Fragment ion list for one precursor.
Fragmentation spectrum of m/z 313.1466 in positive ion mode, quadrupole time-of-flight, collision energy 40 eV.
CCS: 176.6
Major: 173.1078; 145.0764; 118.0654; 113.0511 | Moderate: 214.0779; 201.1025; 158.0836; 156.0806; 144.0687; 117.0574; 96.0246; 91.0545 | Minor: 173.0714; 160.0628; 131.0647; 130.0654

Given [M+H]+, one obtains M = 313.1466 - 1.0073 = 312.1393 Da.
formula_candidates=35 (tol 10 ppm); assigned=C17H17FN4O; error=+2.2 ppm; rdbe=11
How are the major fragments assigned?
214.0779 C12H9FN3+, loss of C5H9NO
201.1025 C12H13N2O+, loss of C5H5FN2
173.1078 C11H13N2+, loss of C6H5FN2O
158.0836 C10H10N2+, loss of C7H8FN2O
156.0806 C11H10N+, loss of C6H8FN3O
145.0764 C9H9N2+, loss of C8H9FN2O
144.0687 C9H8N2+, loss of C8H10FN2O
118.0654 C8H8N+, loss of C9H10FN3O
113.0511 C5H6FN2+, loss of C12H12N2O
Fragment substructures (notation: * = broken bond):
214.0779 *C(Nc1ncccc1F)C(*)c1cccnc1
201.1025 *C1CC(=O)N(C2CC2)C1c1cccnc1
145.0764 *C(c1cccnc1)N(*)C1CC1
144.0687 *C(c1cccnc1)N(*)C1CC1
The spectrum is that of (4R,5S)-1-cyclopropyl-4-[(3-fluoropyridin-2-yl)amino]-5-(pyridin-3-yl)pyrrolidin-2-one, C17H17FN4O, SMILES O=C1CC(Nc2ncccc2F)C(c2cccnc2)N1C1CC1.
